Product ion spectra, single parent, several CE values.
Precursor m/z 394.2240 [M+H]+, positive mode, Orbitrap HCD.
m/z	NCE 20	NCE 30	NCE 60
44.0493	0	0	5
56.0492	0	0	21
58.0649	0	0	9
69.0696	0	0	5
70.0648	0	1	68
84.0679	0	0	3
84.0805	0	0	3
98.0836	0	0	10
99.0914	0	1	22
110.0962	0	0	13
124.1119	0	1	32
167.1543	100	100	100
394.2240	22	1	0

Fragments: 167.1543 C10H19N2+, 124.1119 C8H14N+, 110.0962 C7H12N+, 99.0914 C5H11N2+, 70.0648 C4H8N+, 56.0492 C3H6N+
Formula: C22H27N5O2
Smiles: Cc1onc(-c2ccccc2)c1-c1nnc(CN2CCN(C3CCCC3)CC2)o1
